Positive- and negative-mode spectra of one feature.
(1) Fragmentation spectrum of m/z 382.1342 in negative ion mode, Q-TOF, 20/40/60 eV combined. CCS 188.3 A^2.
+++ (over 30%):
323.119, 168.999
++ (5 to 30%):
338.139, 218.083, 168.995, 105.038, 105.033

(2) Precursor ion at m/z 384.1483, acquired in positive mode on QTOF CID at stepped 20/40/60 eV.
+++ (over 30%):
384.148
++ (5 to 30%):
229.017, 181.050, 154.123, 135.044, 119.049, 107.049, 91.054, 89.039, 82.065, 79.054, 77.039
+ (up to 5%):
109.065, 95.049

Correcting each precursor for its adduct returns 383.1415 from 382.1342 as [M-H]-, 383.1410 from 384.1483 as [M+H]+.
Write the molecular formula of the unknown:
C18H25NO6S
Which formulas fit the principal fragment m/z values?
from the [M-H]- precursor, 338.139 C17H24NO4S-, 323.119 C16H21NO4S-, 105.033 C7H5O-
SMILES:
COc1ccc(CC(=O)O)cc1S(=O)(=O)N1CCC2(CCOCC2)CC1
